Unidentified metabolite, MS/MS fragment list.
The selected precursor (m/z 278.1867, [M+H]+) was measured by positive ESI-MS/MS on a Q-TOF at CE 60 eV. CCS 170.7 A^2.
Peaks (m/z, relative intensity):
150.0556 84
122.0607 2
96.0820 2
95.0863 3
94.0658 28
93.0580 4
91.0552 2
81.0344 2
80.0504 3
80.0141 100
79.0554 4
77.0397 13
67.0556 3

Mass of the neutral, [M+H]+ basis: 278.1867 - 1.0073 = 277.1794 Da
Mass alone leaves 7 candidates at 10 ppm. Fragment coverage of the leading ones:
C15H23N3O2 +1.4 ppm, 100%
C12H24FN3O3 -2.7 ppm, 100%
C10H24ClN7 +4.5 ppm, 78%
Parsimony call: C15H23N3O2 (+1.4 ppm, RDBE 6) beats C12H24FN3O3, which covers the fragments equally but needs more heteroatom kinds.
Here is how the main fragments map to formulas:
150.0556 C8H8NO2+, loss of C7H16N2
95.0863 C7H11+, loss of C8H13N3O2
94.0658 C6H8N+, loss of C9H16N2O2
93.0580 C6H7N+, loss of C9H17N2O2
80.0141 C4H2NO+, loss of C11H22N2O
79.0554 C6H7+, loss of C9H17N3O2
Suggested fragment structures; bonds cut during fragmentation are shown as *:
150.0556 *C(=O)c1onc2c1CCCC2
Everything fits 1-[1-(4,5,6,7-tetrahydro-2,1-benzoxazole-3-carbonyl)piperidin-4-yl]ethan-1-amine, C15H23N3O2, SMILES CC(N)C1CCN(C(=O)c2onc3c2CCCC3)CC1.
